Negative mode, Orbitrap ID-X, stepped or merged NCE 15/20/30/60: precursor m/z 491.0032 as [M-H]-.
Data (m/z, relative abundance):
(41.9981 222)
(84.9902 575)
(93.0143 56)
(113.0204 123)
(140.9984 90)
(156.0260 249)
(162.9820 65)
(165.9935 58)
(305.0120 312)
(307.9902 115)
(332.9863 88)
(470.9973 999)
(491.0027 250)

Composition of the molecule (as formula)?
C17H9ClF8N2O4
Annotation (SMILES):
O=C(NC(=O)c1c(F)cccc1F)Nc1ccc(OC(F)(F)C(F)OC(F)(F)F)c(Cl)c1
Compound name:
Novaluron
